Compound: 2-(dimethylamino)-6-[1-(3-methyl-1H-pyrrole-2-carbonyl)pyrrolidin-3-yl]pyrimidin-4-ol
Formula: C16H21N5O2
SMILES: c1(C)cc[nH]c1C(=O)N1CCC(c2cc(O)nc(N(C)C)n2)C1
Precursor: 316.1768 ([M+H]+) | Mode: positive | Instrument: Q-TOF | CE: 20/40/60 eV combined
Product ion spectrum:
peak(108.0452, 7) <C6H6NO+>
peak(110.0609, 12) <C6H8NO+>
peak(178.0985, 16) <C9H12N3O+>
peak(180.1141, 28) <C9H14N3O+>
peak(192.1142, 3) <C10H14N3O+>
peak(209.1406, 100) <C10H17N4O+>
peak(235.1196, 5) <C11H15N4O2+>
peak(316.1770, 12) <C16H22N5O2+>
CCS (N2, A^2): 172.8
